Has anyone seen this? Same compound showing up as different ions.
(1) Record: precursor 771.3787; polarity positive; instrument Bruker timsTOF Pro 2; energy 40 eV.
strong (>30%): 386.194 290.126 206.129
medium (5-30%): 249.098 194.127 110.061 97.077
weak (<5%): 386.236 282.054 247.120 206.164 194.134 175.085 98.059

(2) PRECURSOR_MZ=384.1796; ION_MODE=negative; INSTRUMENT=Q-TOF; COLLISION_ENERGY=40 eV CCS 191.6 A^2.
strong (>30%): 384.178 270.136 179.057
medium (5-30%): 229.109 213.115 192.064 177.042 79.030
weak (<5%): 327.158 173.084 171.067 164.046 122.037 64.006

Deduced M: 385.1857 from 771.3787 as [2M+H]+, 385.1869 from 384.1796 as [M-H]-.
Formula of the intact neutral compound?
C18H23N7O3
Assign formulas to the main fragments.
from the [2M+H]+ precursor, 386.194 C18H24N7O3+, 290.126 C13H16N5O3+, 206.129 C11H16N3O+, 110.061 C6H8NO+, 97.077 C5H9N2+
Tentative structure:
Cc1c(C2C(CNc3c(C#N)c(=O)n(C)c(=O)n3C)CC(=O)N2C)cnn1C
